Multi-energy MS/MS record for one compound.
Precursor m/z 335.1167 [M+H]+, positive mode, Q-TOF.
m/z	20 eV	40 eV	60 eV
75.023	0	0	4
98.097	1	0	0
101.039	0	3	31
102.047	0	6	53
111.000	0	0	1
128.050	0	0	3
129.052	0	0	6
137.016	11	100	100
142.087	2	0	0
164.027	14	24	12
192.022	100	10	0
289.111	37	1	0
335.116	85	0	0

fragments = 289.111 C16H18ClN2O+, 192.022 C10H7ClNO+, 164.027 C9H7ClN+
formula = C17H19ClN2O3
name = rac-(2R,6R)-1-{[2-(3-chlorophenyl)-1,3-oxazol-4-yl]methyl}-6-methylpiperidine-2-carboxylic acid
smiles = CC1CCCC(C(=O)O)N1Cc1coc(-c2cccc(Cl)c2)n1
